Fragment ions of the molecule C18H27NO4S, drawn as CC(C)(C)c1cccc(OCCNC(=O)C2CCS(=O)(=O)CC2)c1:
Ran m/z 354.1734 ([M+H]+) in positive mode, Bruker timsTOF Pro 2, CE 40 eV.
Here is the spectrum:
Intense: 160.043 [C6H10NO2S+], 204.070 [C8H14NO3S+]
Moderate: 133.032 [C5H9O2S+]
Faint: 161.027 [C6H9O3S+]
